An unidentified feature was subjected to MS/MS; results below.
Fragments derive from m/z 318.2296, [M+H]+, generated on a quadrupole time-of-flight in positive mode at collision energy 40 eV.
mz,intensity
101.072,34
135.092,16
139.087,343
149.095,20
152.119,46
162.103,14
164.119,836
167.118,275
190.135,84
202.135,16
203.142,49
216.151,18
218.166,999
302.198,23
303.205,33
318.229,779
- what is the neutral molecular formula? C17H27N5O
- Substructures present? aniline nitrogen, urea, piperidine, pyrimidine
- 2D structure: CC(C)(C)c1nccc(N2CCC(N3CCCNC3=O)CC2)n1
- Identity: 1-[1-(2-tert-butylpyrimidin-4-yl)piperidin-4-yl]-1,3-diazinan-2-one
